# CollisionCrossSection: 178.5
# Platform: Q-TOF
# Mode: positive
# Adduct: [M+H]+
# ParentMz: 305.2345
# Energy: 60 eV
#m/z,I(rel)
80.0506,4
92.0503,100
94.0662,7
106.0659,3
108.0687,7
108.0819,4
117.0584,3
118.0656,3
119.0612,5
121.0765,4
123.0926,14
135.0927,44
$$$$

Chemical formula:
C17H28N4O
Functional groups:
urea, pyridine
Elucidated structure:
CC(C)N(CC1CCC1)C(=O)NCc1cccnc1N(C)C
